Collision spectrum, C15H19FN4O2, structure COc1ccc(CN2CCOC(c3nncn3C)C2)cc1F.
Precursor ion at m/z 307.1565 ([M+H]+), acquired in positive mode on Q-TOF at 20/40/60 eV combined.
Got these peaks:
abundant (over 30%): 139.056 | less abundant (5 to 30%): 77.039, 105.034, 307.157 | low abundance (up to 5%): 96.038, 109.046, 124.033
Collision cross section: 169.7
